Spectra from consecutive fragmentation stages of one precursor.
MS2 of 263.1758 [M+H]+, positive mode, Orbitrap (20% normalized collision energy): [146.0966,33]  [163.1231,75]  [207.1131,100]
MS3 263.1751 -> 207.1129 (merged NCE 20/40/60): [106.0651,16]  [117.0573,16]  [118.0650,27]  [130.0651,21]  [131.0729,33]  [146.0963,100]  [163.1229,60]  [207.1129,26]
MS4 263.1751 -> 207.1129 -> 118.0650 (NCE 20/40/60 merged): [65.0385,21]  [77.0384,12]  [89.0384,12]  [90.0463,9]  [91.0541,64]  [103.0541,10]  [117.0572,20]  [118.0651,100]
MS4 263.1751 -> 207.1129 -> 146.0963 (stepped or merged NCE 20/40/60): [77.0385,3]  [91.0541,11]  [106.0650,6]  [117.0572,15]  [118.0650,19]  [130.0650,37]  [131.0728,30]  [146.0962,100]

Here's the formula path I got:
C15H23N2O2+ -(C4H8)-> C11H15N2O2+ -(C3H7NO2)-> C8H8N+
C15H23N2O2+ -(C4H8)-> C11H15N2O2+ -(CH3NO2)-> C10H12N+
- Proposed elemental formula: C15H22N2O2
- Structure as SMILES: CC(C)(C)OC(=O)NCC1CNc2ccccc2C1
